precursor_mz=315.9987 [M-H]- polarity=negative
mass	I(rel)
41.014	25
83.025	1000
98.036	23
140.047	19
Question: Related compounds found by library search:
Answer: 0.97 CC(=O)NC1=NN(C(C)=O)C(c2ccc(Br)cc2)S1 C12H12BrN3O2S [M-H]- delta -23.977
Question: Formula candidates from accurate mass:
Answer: C11H3F4N3O4 (0.0 ppm), C11H12ClN3O2S2 (+0.1 ppm), C6H7ClF3N7OS (-4.3 ppm), C12H4F5N3S (+4.3 ppm); 37 CHNOPSFCl formulas within 5 ppm
Question: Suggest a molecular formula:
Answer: C11H12ClN3O2S2
Question: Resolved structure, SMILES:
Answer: CC(=O)NC1=NN(C(C)=O)C(C)(c2ccc(Cl)s2)S1
Question: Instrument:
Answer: Orbitrap ID-X
Question: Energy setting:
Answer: 60% (normalized)
